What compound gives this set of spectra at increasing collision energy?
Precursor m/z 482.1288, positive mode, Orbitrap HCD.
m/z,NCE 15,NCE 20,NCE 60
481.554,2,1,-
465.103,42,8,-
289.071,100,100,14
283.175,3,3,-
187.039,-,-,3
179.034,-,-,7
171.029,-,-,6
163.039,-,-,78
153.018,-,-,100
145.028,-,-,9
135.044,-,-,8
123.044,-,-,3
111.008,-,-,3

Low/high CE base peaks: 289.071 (C15H13O6+) / 153.018 (C7H5O4+).
Anyone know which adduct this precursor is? [M+NH4]+. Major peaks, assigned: 465.103 C21H21O12+; 289.071 C15H13O6+; 163.039 C9H7O3+; 153.018 C7H5O4+. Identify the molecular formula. C21H20O12. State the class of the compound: Phenylpropanoids and polyketides > Flavonoids > Flavonoid glycosides. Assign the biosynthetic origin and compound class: Shikimates and Phenylpropanoids / Flavonoids. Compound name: Eriodictyol 7-O-glucuronide. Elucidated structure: C1(O)C(Oc2cc(O)c3c(c2)OC(c2ccc(O)c(O)c2)CC3=O)OC(C(=O)O)C(O)C1O.
